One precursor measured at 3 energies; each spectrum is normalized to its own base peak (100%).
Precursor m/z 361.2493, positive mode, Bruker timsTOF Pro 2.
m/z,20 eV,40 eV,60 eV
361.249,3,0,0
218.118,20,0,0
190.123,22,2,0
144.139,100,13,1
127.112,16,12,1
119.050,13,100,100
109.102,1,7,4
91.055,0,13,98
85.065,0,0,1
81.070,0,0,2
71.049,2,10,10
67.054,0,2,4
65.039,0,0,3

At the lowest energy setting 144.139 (C8H18NO+) is the base peak; at the highest, 119.050 (C8H7O+) is.
1. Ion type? [M+H]+
2. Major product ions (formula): 218.118 C13H16NO2+; 190.123 C12H16NO+; 144.139 C8H18NO+; 127.112 C8H15O+; 119.050 C8H7O+; 91.055 C7H7+; 71.049 C4H7O+
3. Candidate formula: C21H32N2O3
4. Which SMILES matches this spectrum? Cc1ccccc1C(=O)NC(C(=O)NC(C)CCC1CCCO1)C(C)C
5. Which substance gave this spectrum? 3-methyl-2-[(2-methylphenyl)formamido]-N-[4-(oxolan-2-yl)butan-2-yl]butanamide
